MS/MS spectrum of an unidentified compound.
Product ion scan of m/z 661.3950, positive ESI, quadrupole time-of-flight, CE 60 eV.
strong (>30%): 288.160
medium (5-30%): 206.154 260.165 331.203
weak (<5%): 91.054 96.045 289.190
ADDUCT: [2M+H]+
FORMULA: C19H26N2O3
SMILES: CN1CC(C(=O)N2CCC(OCCCc3ccccc3)C2)CC1=O
